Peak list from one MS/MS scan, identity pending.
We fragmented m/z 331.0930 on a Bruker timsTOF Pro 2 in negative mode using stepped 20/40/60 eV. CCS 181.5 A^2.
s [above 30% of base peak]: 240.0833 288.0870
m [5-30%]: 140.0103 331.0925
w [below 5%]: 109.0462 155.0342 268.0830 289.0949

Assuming [M-H]-, subtracting the adduct gives 331.0930 + 1.0073 = 332.1003 Da for the neutral.
Mass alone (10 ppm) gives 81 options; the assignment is C17H17FN2O2S, error +2.4 ppm, RDBE 10.
Main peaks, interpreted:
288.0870 C16H15FNOS-, loss of isocyanic acid (CHNO)
240.0833 C15H11FNO-, loss of C2H5NOS
140.0103 C7H5FS-, loss of C10H11N2O2
109.0462 C7H6F-, loss of C10H10N2O2S
For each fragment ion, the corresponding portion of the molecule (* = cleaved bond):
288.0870 *C(NC(=O)c1ccc(F)c(CSC)c1)c1ccccc1
240.0833 *Cc1cc(C(=O)NC(*)c2ccccc2)ccc1F
140.0103 *SCc1cc(*)ccc1F
109.0462 *Cc1cc(*)ccc1F
Confirmed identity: 2-({4-fluoro-3-[(methylsulfanyl)methyl]phenyl}formamido)-2-phenylacetamide, C17H17FN2O2S, CSCc1cc(C(=O)NC(C(N)=O)c2ccccc2)ccc1F
